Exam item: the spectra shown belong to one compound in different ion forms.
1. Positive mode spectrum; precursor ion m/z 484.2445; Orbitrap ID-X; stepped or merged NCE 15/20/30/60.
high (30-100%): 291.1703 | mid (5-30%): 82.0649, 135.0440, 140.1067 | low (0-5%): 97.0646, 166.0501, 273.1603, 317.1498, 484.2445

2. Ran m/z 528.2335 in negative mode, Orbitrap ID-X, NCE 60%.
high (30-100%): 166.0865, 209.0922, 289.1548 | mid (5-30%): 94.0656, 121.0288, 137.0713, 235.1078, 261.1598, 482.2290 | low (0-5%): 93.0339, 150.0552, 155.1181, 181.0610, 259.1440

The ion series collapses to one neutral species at 483.2372 from 484.2445 as [M+H]+, 483.2353 from 528.2335 as [M+HCOO]-.
- Which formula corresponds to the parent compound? C26H33N3O6
- Fragment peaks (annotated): from the [M+HCOO]- precursor, 289.1548 C16H21N2O3-; 209.0922 C10H13N2O3-; 166.0865 C9H12NO2-; 137.0713 C7H9N2O-; 121.0288 C7H5O2-
- Write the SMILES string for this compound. c12cc(CNC(=O)C(C)C3CCN(C(=O)c4[nH]c(C)c(C(=O)OCC)c4C)CC3)ccc1OCO2
